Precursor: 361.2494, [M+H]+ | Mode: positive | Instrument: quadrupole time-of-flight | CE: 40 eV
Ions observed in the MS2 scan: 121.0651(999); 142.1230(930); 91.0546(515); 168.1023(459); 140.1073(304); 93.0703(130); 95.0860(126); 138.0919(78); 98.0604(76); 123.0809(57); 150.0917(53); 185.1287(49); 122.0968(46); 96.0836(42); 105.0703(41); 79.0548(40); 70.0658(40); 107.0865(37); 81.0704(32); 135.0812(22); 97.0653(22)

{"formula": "C21H32N2O3", "fragments": "168.1023 C9H14NO2+, 142.1230 C8H16NO+, 140.1073 C8H14NO+, 121.0651 C8H9O+, 91.0546 C7H7+", "diagnostic_ions": "91.0546 = benzyl/tropylium", "rdbe": "7", "smiles": "COc1ccccc1CC(NC(=O)N1CCC(C2CCOC2)C1)C(C)C"}
